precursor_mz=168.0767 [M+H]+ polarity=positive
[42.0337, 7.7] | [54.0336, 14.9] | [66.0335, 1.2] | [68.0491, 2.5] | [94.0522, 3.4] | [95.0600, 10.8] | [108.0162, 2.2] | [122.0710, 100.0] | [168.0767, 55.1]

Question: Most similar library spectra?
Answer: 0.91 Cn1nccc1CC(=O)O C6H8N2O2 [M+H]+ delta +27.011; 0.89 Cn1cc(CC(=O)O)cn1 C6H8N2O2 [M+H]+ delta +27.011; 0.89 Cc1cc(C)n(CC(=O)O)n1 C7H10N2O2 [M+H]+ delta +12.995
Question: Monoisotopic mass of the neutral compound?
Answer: 167.0695
Question: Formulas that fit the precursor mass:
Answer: C7H9N3O2 (-0.3 ppm)
Question: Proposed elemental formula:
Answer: C7H9N3O2
Question: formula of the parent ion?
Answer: C7H10N3O2+
Question: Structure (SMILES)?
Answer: Cc1cc(NCC(=O)O)ncn1
Question: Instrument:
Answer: Orbitrap ID-X
Question: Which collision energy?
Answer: NCE 20/30/60 merged
